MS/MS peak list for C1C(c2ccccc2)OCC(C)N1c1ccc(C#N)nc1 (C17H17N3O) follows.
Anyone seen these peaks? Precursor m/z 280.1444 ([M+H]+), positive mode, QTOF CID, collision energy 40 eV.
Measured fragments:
| ProductMz | I |
| :-: | :-: |
| 91.055 | 39 |
| 103.055 | 49 |
| 132.056 | 100 |
| 144.056 | 43 |
| 146.071 | 35 |
| 160.087 | 56 |
| 222.103 | 52 |
Collision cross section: 164.5
